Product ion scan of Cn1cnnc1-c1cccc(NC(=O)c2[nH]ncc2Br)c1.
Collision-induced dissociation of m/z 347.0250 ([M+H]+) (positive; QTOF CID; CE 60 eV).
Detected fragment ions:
MZ 90.035; rel 0.12; ion C6H4N+
MZ 92.050; rel 0.16; ion C6H6N+
MZ 104.050; rel 0.11; ion C7H6N+
MZ 117.044; rel 0.07
MZ 119.060; rel 0.10
MZ 133.063; rel 0.10
MZ 134.071; rel 0.10
MZ 145.077; rel 0.11
MZ 146.071; rel 0.20; ion C8H8N3+
MZ 154.040; rel 0.08; ion C9H4N3+
MZ 160.051; rel 0.36
MZ 160.077; rel 0.09
MZ 172.936; rel 1.00; ion C4H2BrN2O+
MZ 174.090; rel 0.09
MZ 175.099; rel 0.93; ion C9H11N4+
MZ 185.083; rel 0.07; ion C10H9N4+
MZ 201.078; rel 0.97; ion C10H9N4O+
MZ 211.097; rel 0.07
MZ 239.096; rel 0.19
CCS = 174.4
